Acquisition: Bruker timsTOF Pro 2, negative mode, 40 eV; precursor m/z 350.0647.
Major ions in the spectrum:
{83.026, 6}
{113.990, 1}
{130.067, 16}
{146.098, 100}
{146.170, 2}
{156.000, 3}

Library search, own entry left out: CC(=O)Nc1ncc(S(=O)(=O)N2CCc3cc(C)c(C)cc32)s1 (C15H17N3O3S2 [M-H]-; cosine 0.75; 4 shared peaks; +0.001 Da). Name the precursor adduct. [M-H]-. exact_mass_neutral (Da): 351.0711. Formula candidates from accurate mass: C9H14ClF4N5O3 (-0.4 ppm), C11H14FN3O9 (+1.6 ppm), C15H17N3O3S2 (+2.4 ppm), C23H10FNO2 (+6.9 ppm); 109 CHNOPSFCl formulas within 10 ppm. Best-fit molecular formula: C15H17N3O3S2. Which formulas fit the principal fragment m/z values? 146.098 C10H12N-, 130.067 C9H8N-. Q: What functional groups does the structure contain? amide, aniline nitrogen, sulfonamide, benzene ring, thiazole. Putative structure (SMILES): CC(=O)Nc1ncc(S(=O)(=O)N2c3ccccc3CC2(C)C)s1.
